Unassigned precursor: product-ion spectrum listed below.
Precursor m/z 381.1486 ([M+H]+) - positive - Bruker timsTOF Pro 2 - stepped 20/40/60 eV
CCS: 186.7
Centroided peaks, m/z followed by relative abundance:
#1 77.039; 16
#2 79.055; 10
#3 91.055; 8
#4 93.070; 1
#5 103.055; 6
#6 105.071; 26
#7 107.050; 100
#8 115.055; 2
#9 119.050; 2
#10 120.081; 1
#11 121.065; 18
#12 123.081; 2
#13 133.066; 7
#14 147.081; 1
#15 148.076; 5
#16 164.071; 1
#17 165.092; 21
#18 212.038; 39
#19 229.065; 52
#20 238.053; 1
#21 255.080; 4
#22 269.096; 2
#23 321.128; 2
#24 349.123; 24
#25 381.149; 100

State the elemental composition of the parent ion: C18H25N2O5S+. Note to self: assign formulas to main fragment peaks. 349.123 C17H21N2O4S+; 212.038 C9H10NO3S+; 165.092 C10H13O2+; 107.050 C7H7O+; 105.071 C8H9+. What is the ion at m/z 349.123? C17H21N2O4S+. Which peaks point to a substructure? 77.039 = phenyl. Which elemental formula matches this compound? C18H24N2O5S. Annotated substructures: methoxy, tertiary amine, sulfonamide, benzene ring, pyrrolidine, furan. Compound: 4-(2-{2-[5-(methoxymethyl)furan-2-yl]pyrrolidin-1-yl}ethoxy)benzene-1-sulfonamide. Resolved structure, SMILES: COCc1ccc(C2CCCN2CCOc2ccc(S(N)(=O)=O)cc2)o1.
